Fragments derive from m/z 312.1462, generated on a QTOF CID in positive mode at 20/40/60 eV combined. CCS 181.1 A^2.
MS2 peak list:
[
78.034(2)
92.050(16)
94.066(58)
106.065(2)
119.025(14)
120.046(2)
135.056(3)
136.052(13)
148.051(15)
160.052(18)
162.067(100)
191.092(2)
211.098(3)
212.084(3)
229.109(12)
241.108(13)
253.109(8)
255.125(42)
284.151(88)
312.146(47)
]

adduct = [M+H]+
precursor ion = C16H18N5O2+
formula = C16H17N5O2
smiles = Cc1cccc(C(=O)Nc2ccc(N3CCNC(=O)C3)nc2)n1
